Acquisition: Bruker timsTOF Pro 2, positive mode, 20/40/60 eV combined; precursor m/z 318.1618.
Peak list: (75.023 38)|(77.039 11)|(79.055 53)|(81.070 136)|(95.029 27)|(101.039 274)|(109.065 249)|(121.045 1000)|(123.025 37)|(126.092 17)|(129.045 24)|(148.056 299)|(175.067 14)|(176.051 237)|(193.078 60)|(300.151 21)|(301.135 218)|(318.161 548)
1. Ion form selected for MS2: [M+H]+
2. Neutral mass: 317.1540
3. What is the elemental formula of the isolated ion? C17H21FN3O2+
4. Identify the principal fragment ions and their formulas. 301.135 C17H18FN2O2+; 176.051 C10H7FNO+; 148.056 C9H7FN+; 109.065 C7H9O+; 81.070 C6H9+
5. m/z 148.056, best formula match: C9H7FN+
6. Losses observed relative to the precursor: H3N (ammonia) to 301.135
7. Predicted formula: C17H20FN3O2
8. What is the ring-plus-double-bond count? 9
9. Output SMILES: NC(=O)C1CCCCC1NCc1coc(-c2cccc(F)c2)n1
